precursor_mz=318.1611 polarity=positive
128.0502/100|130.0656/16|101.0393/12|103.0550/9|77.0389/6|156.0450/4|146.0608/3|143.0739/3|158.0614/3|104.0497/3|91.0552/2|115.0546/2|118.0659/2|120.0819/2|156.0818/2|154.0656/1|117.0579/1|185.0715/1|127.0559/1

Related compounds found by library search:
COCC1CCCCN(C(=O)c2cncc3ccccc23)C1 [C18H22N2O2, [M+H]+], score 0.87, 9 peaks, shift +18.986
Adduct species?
[M+H]+
Formula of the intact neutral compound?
C20H19N3O
Precursor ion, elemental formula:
C20H20N3O+
MS2 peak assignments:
156.0450 C10H6NO+; 146.0608 C9H8NO+; 130.0656 C9H8N+; 128.0502 C9H6N+; 103.0550 C8H7+; 101.0393 C8H5+; 77.0389 C6H5+
Any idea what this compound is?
(isoquinolin-4-yl)(4-phenylpiperazin-1-yl)methanone
What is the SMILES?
O=C(c1cncc2ccccc12)N1CCN(c2ccccc2)CC1
Instrument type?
Bruker timsTOF Pro 2
Which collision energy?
60 eV
CCS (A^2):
182.1
